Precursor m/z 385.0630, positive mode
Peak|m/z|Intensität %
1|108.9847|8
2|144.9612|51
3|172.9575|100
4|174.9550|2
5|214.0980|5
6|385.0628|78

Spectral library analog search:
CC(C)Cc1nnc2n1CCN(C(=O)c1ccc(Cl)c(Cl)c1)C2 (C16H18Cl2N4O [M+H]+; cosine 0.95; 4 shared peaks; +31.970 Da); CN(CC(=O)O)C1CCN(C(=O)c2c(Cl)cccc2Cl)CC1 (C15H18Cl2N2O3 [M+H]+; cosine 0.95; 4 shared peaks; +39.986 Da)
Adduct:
[M+H]+
Formula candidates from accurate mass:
C9H16F4N4O4S2 (+2.1 ppm), C19H14Cl2N4O (+3.3 ppm), C9H20Cl2F2N6S2 (+5.5 ppm), C15H14FN2O7P (+9.0 ppm); 208 CHNOPSFCl formulas within 10 ppm
What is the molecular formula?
C19H14Cl2N4O
Write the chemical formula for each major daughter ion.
172.9575 C7H3Cl2O+, 144.9612 C6H3Cl2+, 108.9847 C6H2Cl+
What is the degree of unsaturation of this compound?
14
What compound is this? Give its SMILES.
Cc1nn(-c2ccc(C#N)cc2)c(NC(=O)c2cc(Cl)cc(Cl)c2)c1C
Known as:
3,5-dichloro-N-[1-(4-cyanophenyl)-3,4-dimethyl-1H-pyrazol-5-yl]benzamide
Instrument:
Bruker timsTOF Pro 2
CE:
20/40/60 eV combined
Collision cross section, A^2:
198.7
